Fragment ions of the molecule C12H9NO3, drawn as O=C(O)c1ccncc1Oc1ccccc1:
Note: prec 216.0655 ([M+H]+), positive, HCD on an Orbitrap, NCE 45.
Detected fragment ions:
MINOR [below 5%]: 198.0552 [C12H8NO2+] 65.0384 [C5H5+]
MODERATE [5-30%]: 188.0708 [C11H10NO2+] 172.0758 [C11H10NO+] 170.0602 [C11H8NO+] 144.0808 [C10H10N+] 115.0541 96.0443 [C5H6NO+] 95.0490 [C6H7O+] 94.0286 [C5H4NO+] 77.0384 [C6H5+]
MAJOR [above 30% of base peak]: 216.0658 [C12H10NO3+] 140.0342 [C6H6NO3+] 122.0236 [C6H4NO2+] 79.0415 [C5H5N+] 78.0337 [C5H4N+]
